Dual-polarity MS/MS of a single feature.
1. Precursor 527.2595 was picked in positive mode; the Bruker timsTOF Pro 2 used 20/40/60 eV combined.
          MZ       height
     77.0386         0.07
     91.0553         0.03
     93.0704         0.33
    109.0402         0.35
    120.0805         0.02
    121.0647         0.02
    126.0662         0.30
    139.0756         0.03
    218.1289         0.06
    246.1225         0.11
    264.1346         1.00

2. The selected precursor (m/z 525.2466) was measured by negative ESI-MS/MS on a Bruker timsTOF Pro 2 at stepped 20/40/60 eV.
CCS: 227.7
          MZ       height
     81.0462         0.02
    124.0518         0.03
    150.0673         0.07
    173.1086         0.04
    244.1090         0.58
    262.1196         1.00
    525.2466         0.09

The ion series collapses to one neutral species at 263.1261 from 527.2595 as [2M+H]+, 263.1269 from 525.2466 as [2M-H]-.
Identify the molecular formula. C13H17N3O3
Formula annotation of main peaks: from the [2M+H]+ precursor, 264.1346 C13H18N3O3+, 246.1225 C13H16N3O2+, 126.0662 C5H8N3O+, 109.0402 C5H5N2O+, 93.0704 C7H9+
Structure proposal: Cc1c[nH]nc1C(=O)NC1CC2CC(C(=O)O)CC21
